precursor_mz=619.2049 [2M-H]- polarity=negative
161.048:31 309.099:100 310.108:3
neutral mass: 310.1066
formula: C16H14N4O3
fragments: 309.099 C16H13N4O3-, 161.048 C7H5N4O-
smiles: c1ccccc1C(CNC(=O)c1ccc2[nH]nnc2c1)C(=O)O
name: 3-[(1H-1,2,3-benzotriazol-5-yl)formamido]-2-phenylpropanoic acid
instrument: Bruker timsTOF Pro 2
collision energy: 20 eV
ccs: 238.7
